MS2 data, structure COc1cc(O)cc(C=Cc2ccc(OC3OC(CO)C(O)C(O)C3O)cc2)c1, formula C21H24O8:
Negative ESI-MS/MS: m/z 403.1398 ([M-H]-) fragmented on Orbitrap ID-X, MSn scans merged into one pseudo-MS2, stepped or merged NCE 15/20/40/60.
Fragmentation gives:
41.0031 / 0.03 <C2HO->, 152.0631 / 0.02, 155.0502 / 0.03 <C11H7O->, 169.0657 / 0.05, 180.0578 / 0.12 <C13H8O->, 181.0656 / 0.14 <C13H9O->, 183.0447 / 0.11 <C12H7O2->, 197.0603 / 0.04 <C13H9O2->, 198.0681 / 0.05 <C13H10O2->, 225.0549 / 0.64 <C14H9O3->, 226.0627 / 0.05 <C14H10O3->, 241.0859 / 1.00 <C15H13O3->, 403.1385 / 0.03 <C21H23O8->
